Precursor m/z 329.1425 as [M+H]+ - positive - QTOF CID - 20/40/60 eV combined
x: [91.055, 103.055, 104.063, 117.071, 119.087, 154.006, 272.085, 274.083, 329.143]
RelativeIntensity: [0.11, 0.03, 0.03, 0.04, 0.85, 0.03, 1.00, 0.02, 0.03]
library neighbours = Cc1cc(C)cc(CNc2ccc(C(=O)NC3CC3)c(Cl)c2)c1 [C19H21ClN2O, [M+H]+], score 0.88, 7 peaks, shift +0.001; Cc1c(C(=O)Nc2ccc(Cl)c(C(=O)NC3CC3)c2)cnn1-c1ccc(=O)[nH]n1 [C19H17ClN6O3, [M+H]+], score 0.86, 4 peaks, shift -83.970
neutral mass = 328.1342
formula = C19H21ClN2O
fragments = 272.085 C16H15ClNO+; 119.087 C9H11+; 117.071 C9H9+; 91.055 C7H7+
rdbe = 10
smiles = Cc1cccc(C)c1CNc1ccc(C(=O)NC2CC2)c(Cl)c1
